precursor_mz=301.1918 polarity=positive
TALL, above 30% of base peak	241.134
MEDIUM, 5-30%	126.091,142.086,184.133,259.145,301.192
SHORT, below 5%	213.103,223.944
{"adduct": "[M+H]+", "candidate_formulas": "C13H27F3N2S (-0.6 ppm), C15H25FN2O3 (-1.3 ppm), C18H24N2O2 (+2.5 ppm), C8H25FN8OS (-3.6 ppm), C8H22F2N8O2 (+3.8 ppm); 11 CHNOPSFCl formulas within 5 ppm", "formula": "C18H24N2O2", "neutral_losses": "C3H6 (propene) to 259.145", "smiles": "CC(C)OCCCN1C(=O)CCC1c1c[nH]c2ccccc12", "instrument": "Orbitrap ID-X", "collision_energy": "NCE 15"}
